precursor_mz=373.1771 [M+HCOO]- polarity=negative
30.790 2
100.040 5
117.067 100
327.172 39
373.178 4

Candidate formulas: C19H24N2O3 (+0.6 ppm), C13H30Cl2N4O (-2.3 ppm), C13H26F2N2O5 (-6.3 ppm), C13H29ClN2O5 (+7.3 ppm); 37 CHNOPSFCl formulas within 10 ppm. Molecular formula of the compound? C19H24N2O3. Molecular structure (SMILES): COc1cccc(CC(NC(=O)NCC(C)O)c2ccccc2)c1. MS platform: Bruker timsTOF Pro 2. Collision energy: 20 eV. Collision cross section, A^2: 190.2.
